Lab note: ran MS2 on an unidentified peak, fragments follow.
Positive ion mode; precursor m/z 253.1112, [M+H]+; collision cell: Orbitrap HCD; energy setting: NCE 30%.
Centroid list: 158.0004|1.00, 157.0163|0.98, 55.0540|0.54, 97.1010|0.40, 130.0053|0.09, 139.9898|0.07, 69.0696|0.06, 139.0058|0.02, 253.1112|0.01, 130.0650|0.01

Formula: C13H17ClN2O
Smiles: CC(NC(=O)c1ncccc1Cl)C1CCCC1
Name: 3-chloro-N-(1-cyclopentylethyl)pyridine-2-carboxamide
